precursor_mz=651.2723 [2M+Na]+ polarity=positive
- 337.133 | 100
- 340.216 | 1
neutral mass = 314.1431
formula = C18H19FN2O2
instrument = Bruker timsTOF Pro 2
collision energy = 20 eV
